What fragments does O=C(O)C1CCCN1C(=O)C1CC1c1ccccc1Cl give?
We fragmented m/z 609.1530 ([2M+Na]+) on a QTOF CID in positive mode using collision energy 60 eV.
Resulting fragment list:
mz,intensity,formula
316.070,100,C15H16ClNNaO3+
145.064,26,C10H9O+
138.055,16,C7H8NO2+
221.093,13,C14H14NaO+
116.071,10,C5H10NO2+
190.085,9,C11H12NO2+
